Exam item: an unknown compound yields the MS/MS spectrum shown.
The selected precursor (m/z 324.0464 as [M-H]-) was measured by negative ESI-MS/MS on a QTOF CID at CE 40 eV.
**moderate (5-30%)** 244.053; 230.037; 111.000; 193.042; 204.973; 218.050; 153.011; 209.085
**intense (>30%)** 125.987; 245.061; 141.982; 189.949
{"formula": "C15H16ClNO3S", "groups": "methoxy, aniline nitrogen, sulfonamide, benzene ring, aryl chloride", "smiles": "c1c(C)ccc(NS(=O)(=O)c2ccc(Cl)c(OC)c2)c1C"}
